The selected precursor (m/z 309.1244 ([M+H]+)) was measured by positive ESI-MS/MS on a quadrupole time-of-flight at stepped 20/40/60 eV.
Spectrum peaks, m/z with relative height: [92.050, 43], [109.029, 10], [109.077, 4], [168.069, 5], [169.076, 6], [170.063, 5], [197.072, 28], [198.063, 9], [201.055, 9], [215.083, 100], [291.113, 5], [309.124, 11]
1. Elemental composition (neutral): C18H16N2O3
2. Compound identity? 3-(phenoxymethyl)-N-[(pyridin-2-yl)methyl]furan-2-carboxamide
3. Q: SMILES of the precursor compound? c1ccc(CNC(=O)c2occc2COc2ccccc2)nc1
